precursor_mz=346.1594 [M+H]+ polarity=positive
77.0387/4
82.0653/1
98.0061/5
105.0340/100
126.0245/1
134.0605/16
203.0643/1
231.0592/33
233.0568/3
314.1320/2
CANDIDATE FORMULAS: C12H29Cl2N5S (+0.1 ppm), C14H26ClF2NO4 (+0.8 ppm), C13H26F2NO5P (+1.3 ppm), C18H23N3O2S (+3.0 ppm), C14H23N3O7 (-4.3 ppm); 58 CHNOPSFCl formulas within 10 ppm
FORMULA: C18H23N3O2S
DIAGNOSTIC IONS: 105.0340 = benzoyl, 77.0387 = phenyl
SMILES: COC1CCN(Cc2csc(CNC(=O)c3ccccc3)n2)CC1
INSTRUMENT: Bruker timsTOF Pro 2
COLLISION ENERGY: 40 eV
CCS: 179.3
